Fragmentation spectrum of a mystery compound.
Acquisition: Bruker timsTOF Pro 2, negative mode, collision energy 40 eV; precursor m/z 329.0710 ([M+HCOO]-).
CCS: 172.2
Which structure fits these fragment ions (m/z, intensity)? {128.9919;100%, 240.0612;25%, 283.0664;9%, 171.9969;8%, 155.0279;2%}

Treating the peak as [M+HCOO]- leaves a neutral of 329.0710 - 44.9982 = 284.0728 Da.
Elemental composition C13H14ClFN2O2 (0.0 ppm, RDBE 7), picked from 37 formulas within 10 ppm.
Sub-formulas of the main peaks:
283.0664 C13H13ClFN2O2-, loss of formic acid from the adduct (CH2O2)
240.0612 C12H12ClFNO-, loss of C2H3NO3
171.9969 C7H4ClFNO-, loss of C7H11NO3
128.9919 C6H3ClF-, loss of C8H12N2O4
Identified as (3S,4S)-1-(4-chloro-3-fluorobenzoyl)-4-methylpyrrolidine-3-carboxamide (C13H14ClFN2O2); SMILES: CC1CN(C(=O)c2ccc(Cl)c(F)c2)CC1C(N)=O
